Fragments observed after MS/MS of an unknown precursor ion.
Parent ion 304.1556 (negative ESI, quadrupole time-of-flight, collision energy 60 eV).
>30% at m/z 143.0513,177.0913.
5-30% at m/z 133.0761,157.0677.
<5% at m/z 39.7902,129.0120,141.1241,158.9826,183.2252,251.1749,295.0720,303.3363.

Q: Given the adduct [M-H]-, what is the neutral mass? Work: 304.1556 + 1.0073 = 305.1629 Da.
Even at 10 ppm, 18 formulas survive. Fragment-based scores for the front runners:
C17H23NO4 +0.6 ppm, 87%
C10H20F5N5 -3.3 ppm, 76%
C15H20FN5O -7.6 ppm, 82%
C13H19N7O2 +9.4 ppm, 82%
Fragment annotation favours C17H23NO4, with a +0.6 ppm error and RDBE of 7.
How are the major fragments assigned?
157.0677 C11H9O-, loss of C6H13NO3
143.0513 C10H7O-, loss of C7H15NO3
133.0761 C5H11NO3-, loss of C12H11O
Annotation: Cc1ccccc1C(C)CC(=O)N1CCOC(CC(=O)O)C1, C17H23NO4
